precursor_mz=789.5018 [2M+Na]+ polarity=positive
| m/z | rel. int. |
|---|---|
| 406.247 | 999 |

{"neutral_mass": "383.2573", "formula": "C23H33N3O2", "precursor_ion": "C46H66N6NaO4+", "instrument": "Bruker timsTOF Pro 2", "collision_energy": "60 eV", "ccs": "279.2"}
